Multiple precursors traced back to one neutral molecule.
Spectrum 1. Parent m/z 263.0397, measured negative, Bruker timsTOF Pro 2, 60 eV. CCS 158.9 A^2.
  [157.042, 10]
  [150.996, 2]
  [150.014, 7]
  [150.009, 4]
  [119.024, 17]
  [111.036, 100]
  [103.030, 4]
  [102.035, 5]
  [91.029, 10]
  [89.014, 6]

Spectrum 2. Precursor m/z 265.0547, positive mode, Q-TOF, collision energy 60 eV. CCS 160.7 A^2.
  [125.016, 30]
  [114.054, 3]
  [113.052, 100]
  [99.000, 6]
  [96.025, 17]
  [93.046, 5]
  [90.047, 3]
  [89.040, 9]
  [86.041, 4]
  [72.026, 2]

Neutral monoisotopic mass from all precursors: 264.0470 from 263.0397 as [M-H]-, 264.0474 from 265.0547 as [M+H]+.
formula	C13H10ClFN2O
fragments	from the [M+H]+ precursor, 113.052 C5H6FN2+; 96.025 C5H3FN+
name	2-(4-chlorophenyl)-N-(3-fluoropyridin-4-yl)acetamide
smiles	O=C(Cc1ccc(Cl)cc1)Nc1ccncc1F
